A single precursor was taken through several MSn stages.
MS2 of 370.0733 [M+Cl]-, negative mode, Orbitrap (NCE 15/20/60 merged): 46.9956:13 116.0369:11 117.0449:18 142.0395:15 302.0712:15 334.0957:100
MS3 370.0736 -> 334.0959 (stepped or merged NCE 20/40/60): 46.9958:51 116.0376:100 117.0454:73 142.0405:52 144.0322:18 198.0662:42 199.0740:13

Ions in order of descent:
C14H17ClN5O3S- -(ClH)-> C14H16N5O3S-
1. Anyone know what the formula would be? C14H17N5O3S
2. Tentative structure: COC(=O)C(CCSC)NC(=O)c1cccc(-n2cnnn2)c1
